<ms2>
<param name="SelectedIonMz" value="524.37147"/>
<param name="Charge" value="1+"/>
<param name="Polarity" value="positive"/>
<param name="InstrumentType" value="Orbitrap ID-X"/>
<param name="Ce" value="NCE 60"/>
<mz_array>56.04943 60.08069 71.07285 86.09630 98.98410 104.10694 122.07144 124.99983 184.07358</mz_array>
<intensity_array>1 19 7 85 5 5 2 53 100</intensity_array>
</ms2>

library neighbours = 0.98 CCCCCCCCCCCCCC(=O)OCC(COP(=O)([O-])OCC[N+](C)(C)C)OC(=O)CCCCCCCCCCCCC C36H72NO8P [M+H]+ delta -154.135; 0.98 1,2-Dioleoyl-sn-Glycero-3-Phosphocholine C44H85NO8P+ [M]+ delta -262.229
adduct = [M]+
formula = C26H55NO7P+
fragments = 184.07358 C5H15NO4P+, 124.99983 C2H6O4P+, 104.10694 C5H14NO+, 98.98410 H4O4P+, 86.09630 C5H12N+, 71.07285 C4H9N+, 60.08069 C3H10N+
class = Glycerophospholipids / Glycerophosphocholines
smiles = CCCCCCCCCCCCCCCCOCC(COP(=O)(O)OCC[N+](C)(C)C)OC(C)=O
name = Platelet activating factor
